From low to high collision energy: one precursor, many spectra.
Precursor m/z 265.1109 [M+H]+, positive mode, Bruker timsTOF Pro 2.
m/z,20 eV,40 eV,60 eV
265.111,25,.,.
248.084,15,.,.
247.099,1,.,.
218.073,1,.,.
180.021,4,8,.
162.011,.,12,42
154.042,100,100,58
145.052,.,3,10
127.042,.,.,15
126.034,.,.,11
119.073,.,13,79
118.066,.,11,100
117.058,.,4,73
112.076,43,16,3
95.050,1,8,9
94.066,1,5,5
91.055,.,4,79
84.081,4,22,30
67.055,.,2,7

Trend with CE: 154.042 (C8H9ClN+) dominant early, 118.066 (C8H8N+) dominant late.
Fragments: 248.084 C14H15ClNO+; 162.011 C9H5ClN+; 154.042 C8H9ClN+; 127.042 C9H5N+; 126.034 C9H4N+; 119.073 C8H9N+; 118.066 C8H8N+; 117.058 C8H7N+
Formula: C14H17ClN2O
Smiles: O=C(C1CCCC1N)N1CCc2c(Cl)cccc21
